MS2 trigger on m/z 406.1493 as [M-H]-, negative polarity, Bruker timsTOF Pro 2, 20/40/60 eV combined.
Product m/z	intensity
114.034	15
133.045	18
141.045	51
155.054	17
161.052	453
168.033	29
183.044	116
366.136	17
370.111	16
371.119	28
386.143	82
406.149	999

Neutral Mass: 407.1558
Precursor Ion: C22H18F2N5O-
Fragments: 386.143 C22H17FN5O-, 183.044 C10H5N3O-, 161.052 C9H6FN2-, 141.045 C9H5N2-
Neutral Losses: FH (hydrogen fluoride) to 386.143
Formula: C22H19F2N5O
Rdbe: 15
Groups: amide; benzene ring; pyrazole; aryl fluoride
Smiles: Cc1cnn(-c2ccc(C(C)NC(=O)c3c[nH]nc3-c3ccccc3F)cc2F)c1
